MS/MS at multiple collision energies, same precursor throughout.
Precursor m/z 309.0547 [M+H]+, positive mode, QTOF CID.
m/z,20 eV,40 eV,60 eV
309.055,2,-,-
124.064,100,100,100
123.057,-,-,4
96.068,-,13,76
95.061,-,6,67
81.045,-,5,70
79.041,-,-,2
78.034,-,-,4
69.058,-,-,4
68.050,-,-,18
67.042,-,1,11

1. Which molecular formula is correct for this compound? C13H12N2O5S
2. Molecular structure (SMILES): Cn1cccc(NS(=O)(=O)c2ccc(C(=O)O)cc2)c1=O
